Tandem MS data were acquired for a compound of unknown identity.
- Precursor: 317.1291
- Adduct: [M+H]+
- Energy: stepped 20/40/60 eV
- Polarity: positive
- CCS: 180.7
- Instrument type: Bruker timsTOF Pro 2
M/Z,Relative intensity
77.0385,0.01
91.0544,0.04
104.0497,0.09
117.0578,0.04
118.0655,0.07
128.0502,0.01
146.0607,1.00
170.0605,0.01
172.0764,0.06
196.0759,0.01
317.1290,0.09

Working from [M+H]+: M = 317.1291 - 1.0073 = 316.1218 Da.
The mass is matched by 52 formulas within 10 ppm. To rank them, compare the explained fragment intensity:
C17H17FN2O3 -1.6 ppm, 100%
C20H16N2O2 +2.0 ppm, 100%
C10H14F2N8O2 +3.3 ppm, 100%
C15H17ClN6 +4.7 ppm, 100%
C13H13FN8O +6.9 ppm, 100%
Fragment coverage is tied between C20H16N2O2 and C15H17ClN6; the assignment is C20H16N2O2 (+2.0 ppm, RDBE 14).
Consistent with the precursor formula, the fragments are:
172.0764 C11H10NO+, loss of C9H7NO
146.0607 C9H8NO+, loss of C11H9NO
118.0655 C8H8N+, loss of C12H9NO2
117.0578 C8H7N+, loss of C12H10NO2
Fragment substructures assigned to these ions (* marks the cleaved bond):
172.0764 *Cc1nc(-c2ccccc2)oc1C
146.0607 *Oc1ccc2ncccc2c1
Structure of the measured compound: 6-[(5-methyl-2-phenyl-1,3-oxazol-4-yl)methoxy]quinoline, C20H16N2O2, Cc1oc(-c2ccccc2)nc1COc1ccc2ncccc2c1.
